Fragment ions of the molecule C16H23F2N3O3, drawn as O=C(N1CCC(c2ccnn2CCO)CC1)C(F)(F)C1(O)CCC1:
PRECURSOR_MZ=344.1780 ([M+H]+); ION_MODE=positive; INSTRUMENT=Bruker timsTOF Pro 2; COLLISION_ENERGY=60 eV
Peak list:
80.0504 [42] 81.0458 [52] 83.0301 [19] 84.0816 [18] 85.0458 [21] 91.0552 [20]
92.0503 [20] 93.0583 [19] 94.0659 [18] 95.0614 [43] 103.0365 [24] 106.0661 [20]
107.0614 [74] 108.0816 [21] 119.0611 [24] 120.0816 [19] 121.0770 [43] 133.0770 [36]
135.0928 [100] 140.0514 [32]
